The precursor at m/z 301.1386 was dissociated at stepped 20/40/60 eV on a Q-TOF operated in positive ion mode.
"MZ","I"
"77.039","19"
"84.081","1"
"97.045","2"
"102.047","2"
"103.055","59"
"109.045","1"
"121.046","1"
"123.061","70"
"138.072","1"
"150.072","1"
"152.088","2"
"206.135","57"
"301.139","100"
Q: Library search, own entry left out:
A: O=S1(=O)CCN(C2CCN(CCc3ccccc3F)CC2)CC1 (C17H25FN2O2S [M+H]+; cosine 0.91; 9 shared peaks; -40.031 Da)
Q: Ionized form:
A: [M+H]+
Q: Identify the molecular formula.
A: C14H21FN2O2S
Q: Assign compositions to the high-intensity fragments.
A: 206.135 C13H17FN+, 123.061 C8H8F+, 77.039 C6H5+
Q: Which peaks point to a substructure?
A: 77.039 = phenyl
Q: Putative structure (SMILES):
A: CS(=O)(=O)NC1CCN(CCc2ccccc2F)CC1
